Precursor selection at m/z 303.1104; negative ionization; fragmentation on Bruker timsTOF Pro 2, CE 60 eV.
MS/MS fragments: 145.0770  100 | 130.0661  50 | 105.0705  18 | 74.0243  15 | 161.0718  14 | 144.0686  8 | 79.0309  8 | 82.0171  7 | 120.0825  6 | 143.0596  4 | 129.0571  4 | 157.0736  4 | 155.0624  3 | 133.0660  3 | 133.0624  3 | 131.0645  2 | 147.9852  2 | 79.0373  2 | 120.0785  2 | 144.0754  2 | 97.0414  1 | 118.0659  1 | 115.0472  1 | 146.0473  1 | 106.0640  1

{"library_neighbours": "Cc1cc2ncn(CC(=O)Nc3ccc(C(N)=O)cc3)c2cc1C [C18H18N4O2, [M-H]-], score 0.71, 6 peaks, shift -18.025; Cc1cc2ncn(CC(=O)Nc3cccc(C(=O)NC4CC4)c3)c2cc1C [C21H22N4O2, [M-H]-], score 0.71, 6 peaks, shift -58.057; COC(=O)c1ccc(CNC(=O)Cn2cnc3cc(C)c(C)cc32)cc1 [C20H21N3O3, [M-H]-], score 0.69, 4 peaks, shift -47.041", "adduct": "[M-H]-", "neutral_mass": "304.1172", "formula": "C14H16N4O4", "fragments": "157.0736 C5H9N4O2-, 105.0705 C8H9-, 82.0171 C3H2N2O-, 74.0243 C2H4NO2-", "rdbe": "9", "smiles": "Cc1ccc(C)c(-n2cnc(=O)n2CC(=O)NCC(=O)O)c1"}
